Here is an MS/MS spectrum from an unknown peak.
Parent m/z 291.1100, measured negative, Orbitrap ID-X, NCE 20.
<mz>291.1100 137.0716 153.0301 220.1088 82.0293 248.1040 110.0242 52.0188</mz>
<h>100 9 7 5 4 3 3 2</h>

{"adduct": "[M-H]-", "formula": "C13H16N4O4", "smiles": "CCCn1nc(C(=O)NC2CCC(=O)NC2=O)ccc1=O"}
